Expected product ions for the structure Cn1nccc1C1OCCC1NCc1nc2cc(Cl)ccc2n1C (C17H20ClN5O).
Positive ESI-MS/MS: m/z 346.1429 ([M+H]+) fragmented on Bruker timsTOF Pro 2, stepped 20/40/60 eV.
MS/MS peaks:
S (over 30%):
179.0377 [C9H8ClN2+], 346.1438 [C17H21ClN5O+]
M (5 to 30%):
95.0607 [C5H7N2+], 151.0874 [C8H11N2O+], 167.0378 [C8H8ClN2+]
Ion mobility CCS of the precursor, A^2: 176.3
